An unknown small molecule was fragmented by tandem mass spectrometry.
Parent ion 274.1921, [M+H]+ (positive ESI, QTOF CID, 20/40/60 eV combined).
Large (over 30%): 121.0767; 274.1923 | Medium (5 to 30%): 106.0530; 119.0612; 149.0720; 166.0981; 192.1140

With [M+H]+ as the ion type, we get M = 274.1921 - 1.0073 = 273.1848.
Considering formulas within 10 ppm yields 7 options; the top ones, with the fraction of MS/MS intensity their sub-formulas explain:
C13H24FN3O2 -1.6 ppm, 0%
C16H23N3O +2.6 ppm, 100%
C11H23F4N3 +7.4 ppm, 0%
C9H20FN9 +8.2 ppm, 63%
C16H23N3O explains m/z 149.0720 as C8H9N2O+, a fragment for which C9H20FN9 has no subformula.
The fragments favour C16H23N3O (+2.6 ppm; RDBE 7).
Observed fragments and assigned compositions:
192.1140 C10H14N3O+, loss of C6H10
166.0981 C8H12N3O+, loss of C8H12
149.0720 C8H9N2O+, loss of C8H15N
121.0767 C7H9N2+, loss of C9H15NO
106.0530 C6H6N2+, loss of C10H18NO
Substructure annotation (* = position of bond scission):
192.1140 *CC(*)NC(=O)C1CCn2ccnc2C1
166.0981 *NC(=O)C1CCn2ccnc2C1
149.0720 *C(=O)C1CCn2ccnc2C1
121.0767 *C1CCn2ccnc2C1
Best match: O=C(NC1CCC12CCCC2)C1CCn2ccnc2C1 [C16H23N3O]
Heads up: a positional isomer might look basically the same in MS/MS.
